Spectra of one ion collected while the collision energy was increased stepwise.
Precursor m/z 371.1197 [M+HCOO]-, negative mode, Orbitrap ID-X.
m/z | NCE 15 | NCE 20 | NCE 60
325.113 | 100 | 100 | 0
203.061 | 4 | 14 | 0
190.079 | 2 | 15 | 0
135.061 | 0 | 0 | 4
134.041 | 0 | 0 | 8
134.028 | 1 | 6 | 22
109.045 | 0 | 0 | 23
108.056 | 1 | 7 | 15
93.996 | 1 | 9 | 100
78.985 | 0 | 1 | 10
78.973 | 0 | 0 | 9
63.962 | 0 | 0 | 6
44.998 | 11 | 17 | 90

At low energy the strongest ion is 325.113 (C14H18FN4O2S-), but at high energy 93.996 (CH4NO2S-) outgrows it.
formula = C14H19FN4O2S
smiles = Cc1cc(F)ccc1Cn1cc(C(C)(C)NS(C)(=O)=O)nn1
